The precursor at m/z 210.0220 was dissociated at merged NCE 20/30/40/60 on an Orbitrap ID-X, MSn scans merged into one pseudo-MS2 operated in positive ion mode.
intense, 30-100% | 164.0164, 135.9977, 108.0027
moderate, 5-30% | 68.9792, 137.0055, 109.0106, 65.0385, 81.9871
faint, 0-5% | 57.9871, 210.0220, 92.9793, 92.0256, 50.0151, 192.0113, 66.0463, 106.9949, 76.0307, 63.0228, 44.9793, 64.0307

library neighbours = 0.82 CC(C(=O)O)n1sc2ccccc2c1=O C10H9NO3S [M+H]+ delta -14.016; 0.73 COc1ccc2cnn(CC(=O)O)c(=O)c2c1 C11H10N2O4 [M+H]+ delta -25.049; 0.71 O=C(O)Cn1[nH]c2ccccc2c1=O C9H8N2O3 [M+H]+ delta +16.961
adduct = [M+H]+
candidate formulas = C9H7NO3S (+0.3 ppm), C7HF2N5O (-0.9 ppm), C7H9F2NS2 (+1.3 ppm), C9H5ClFN3 (-4.2 ppm)
formula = C9H7NO3S
neutral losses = CH2O2 (formic acid (or H2O + CO)) to 164.0164
groups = carboxylic acid, benzene ring
smiles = O=C(O)Cn1sc2ccccc2c1=O
